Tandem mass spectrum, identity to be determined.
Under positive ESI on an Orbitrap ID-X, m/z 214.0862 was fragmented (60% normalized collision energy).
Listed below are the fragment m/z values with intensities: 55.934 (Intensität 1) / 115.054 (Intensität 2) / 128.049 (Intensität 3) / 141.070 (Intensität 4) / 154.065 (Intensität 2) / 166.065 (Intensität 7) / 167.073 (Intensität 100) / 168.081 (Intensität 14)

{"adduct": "[M+H]+", "neutral_losses": "CH2O2 (formic acid (or H2O + CO)) to 168.081", "formula": "C13H11NO2", "name": "1-(isoquinolin-1-yl)cyclopropane-1-carboxylic acid", "smiles": "O=C(O)C1(c2nccc3ccccc23)CC1"}
